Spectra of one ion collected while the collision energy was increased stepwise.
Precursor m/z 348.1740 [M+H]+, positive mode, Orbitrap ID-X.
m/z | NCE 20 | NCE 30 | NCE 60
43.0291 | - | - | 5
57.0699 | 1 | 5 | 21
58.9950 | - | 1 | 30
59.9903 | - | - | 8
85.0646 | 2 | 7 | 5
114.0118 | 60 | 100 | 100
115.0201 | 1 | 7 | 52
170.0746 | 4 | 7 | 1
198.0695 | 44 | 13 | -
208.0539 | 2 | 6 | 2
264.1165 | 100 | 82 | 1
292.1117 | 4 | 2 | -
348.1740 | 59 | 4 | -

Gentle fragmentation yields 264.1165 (C13H18N3OS+) as the main ion, while stronger fragmentation makes 114.0118 (C3H4N3S+) the main ion.
{"fragments": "264.1165 C13H18N3OS+, 198.0695 C8H12N3OS+, 114.0118 C3H4N3S+, 57.0699 C4H9+", "formula": "C18H25N3O2S", "smiles": "C(C)CCC(=O)Nc1nnc(COc2ccc(C(C)(C)C)cc2)s1", "name": "N-{5-[(4-tert-butylphenoxy)methyl]-1,3,4-thiadiazol-2-yl}pentanamide"}
